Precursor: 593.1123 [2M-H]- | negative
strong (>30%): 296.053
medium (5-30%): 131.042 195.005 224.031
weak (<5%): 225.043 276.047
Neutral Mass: 297.0595
Formula: C9H13F2N3O4S
Smiles: c1c(S(=O)(=O)N(C)C(C)C(=O)O)cnn1CC(F)F
Instrument: Bruker timsTOF Pro 2
Collision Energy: 20/40/60 eV combined
Ccs: 217.1
